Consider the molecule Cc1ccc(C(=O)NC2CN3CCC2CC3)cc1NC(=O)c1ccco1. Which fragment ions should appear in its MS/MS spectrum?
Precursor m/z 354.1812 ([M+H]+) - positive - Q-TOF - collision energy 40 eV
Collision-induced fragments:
(79.055 3) | (81.071 6) | (82.066 10) | (95.013 2) | (108.081 2) | (110.097 44) | (128.108 4) | (172.077 5) | (200.071 15) | (227.082 3) | (228.067 100) | (354.182 34)
CCS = 196.9
